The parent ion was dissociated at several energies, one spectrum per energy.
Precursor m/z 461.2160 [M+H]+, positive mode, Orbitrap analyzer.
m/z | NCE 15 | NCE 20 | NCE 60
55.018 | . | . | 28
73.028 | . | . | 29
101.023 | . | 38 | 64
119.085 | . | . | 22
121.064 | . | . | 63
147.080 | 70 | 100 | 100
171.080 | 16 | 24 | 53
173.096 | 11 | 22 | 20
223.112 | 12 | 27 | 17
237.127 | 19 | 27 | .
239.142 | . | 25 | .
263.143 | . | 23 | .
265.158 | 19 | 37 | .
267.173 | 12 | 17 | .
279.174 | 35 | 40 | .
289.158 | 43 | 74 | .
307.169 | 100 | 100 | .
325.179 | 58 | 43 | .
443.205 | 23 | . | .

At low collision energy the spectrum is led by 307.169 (C21H23O2+); at high energy, 147.080 (C10H11O+) takes over.
{"fragments": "443.205 C25H31O7+, 325.179 C21H25O3+, 307.169 C21H23O2+, 289.158 C21H21O+, 279.174 C20H23O+, 267.173 C19H23O+, 265.158 C19H21O+, 263.143 C19H19O+", "formula": "C25H32O8", "smiles": "CC12C=CC(=O)C=C1CCC1C2C(O)CC2(C)C1CCC2(O)C(=O)COC(=O)CCC(=O)O", "name": "Prednisolone hemisuccinate"}
